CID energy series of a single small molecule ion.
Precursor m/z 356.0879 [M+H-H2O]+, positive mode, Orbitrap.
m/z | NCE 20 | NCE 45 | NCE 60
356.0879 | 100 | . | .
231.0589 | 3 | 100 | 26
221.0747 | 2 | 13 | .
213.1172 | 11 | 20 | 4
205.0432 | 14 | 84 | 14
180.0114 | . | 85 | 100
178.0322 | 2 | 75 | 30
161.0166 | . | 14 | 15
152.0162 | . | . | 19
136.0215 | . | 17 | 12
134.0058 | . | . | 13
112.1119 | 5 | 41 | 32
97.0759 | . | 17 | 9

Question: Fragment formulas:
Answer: 231.0589 C12H11N2OS+; 221.0747 C11H13N2OS+; 205.0432 C10H9N2OS+; 178.0322 C9H8NOS+; 161.0166 C8H5N2S+; 152.0162 C7H6NOS+; 136.0215 C7H6NS+; 134.0058 C7H4NS+
Question: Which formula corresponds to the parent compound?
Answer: C18H19N3O2S2
Question: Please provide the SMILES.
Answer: O=C(c1nc2ccccc2s1)N1CCN(CC(O)c2cccs2)CC1
